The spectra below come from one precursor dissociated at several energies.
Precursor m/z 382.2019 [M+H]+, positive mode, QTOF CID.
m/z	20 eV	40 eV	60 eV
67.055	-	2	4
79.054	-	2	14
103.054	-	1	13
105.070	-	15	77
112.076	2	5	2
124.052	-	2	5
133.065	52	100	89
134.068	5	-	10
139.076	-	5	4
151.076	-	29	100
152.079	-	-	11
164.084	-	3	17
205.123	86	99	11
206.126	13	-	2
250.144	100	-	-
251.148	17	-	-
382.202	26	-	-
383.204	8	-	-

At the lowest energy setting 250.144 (C14H20NO3+) is the base peak; at the highest, 151.076 (C9H11O2+) is.
{"formula": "C23H27NO4", "smiles": "COc1ccc(C2(C(=O)NC3CCc4c(O)cccc43)CCCC2)cc1OC"}
